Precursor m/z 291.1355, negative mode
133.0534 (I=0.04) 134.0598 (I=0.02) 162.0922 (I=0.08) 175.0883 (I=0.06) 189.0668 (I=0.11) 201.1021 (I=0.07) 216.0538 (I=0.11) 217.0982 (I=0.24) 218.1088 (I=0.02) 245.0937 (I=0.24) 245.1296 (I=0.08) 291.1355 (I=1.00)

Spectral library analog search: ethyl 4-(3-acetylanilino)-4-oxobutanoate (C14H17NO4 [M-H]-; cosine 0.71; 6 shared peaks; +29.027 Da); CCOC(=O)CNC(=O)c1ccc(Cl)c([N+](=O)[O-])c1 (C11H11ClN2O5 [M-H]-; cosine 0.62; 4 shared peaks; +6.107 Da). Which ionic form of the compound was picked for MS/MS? [M-H]-. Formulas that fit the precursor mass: C15H20N2O4 (+1.6 ppm), C12H21FN2O5 (-2.3 ppm), C14H23F2O2P (+8.2 ppm); 24 CHNOPSFCl formulas within 10 ppm. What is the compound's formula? C15H20N2O4. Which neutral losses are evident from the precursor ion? CH2O2 (formic acid (or H2O + CO)) to 245.1296, C2H6O (ethanol) to 245.0937. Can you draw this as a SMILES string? CCOC(=O)CN(CC)C(=O)c1ccc(NC(C)=O)cc1. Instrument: Bruker timsTOF Pro 2. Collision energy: 20 eV. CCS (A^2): 175.2.
